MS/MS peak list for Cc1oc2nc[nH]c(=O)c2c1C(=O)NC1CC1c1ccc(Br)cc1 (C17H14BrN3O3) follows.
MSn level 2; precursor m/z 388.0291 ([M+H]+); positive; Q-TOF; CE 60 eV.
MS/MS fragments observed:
(80.013,46.6)
(94.030,12.5)
(115.055,75.0)
(116.062,100.0)
(122.024,62.3)
(150.019,70.2)
(158.036,7.6)
(168.965,14.0)
(176.046,3.6)
(176.051,5.0)
(177.030,92.3)
